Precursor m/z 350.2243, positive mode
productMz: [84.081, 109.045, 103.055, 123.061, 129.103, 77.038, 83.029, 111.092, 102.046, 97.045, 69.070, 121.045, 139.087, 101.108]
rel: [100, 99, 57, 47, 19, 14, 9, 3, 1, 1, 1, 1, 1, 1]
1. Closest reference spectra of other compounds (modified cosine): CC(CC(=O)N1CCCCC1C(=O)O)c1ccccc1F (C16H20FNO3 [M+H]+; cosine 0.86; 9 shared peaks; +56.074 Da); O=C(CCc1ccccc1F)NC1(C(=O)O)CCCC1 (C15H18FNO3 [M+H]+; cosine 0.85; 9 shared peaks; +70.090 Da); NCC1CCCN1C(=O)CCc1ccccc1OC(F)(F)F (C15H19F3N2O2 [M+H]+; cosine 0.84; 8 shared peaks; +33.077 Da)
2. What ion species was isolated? [M+H]+
3. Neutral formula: C19H28FN3O2
4. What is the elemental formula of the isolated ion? C19H29FN3O2+
5. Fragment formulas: 129.103 C6H13N2O+; 123.061 C8H8F+; 109.045 C7H6F+; 84.081 C5H10N+; 77.038 C6H5+
6. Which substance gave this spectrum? 2-{[1-(3-fluorophenyl)-2,2-dimethylpropyl]amino}-N-(2-oxoazepan-3-yl)acetamide
7. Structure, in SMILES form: CC(C)(C)C(NCC(=O)NC1CCCCNC1=O)c1cccc(F)c1
8. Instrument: Bruker timsTOF Pro 2
9. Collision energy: 60 eV
10. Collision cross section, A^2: 188.9
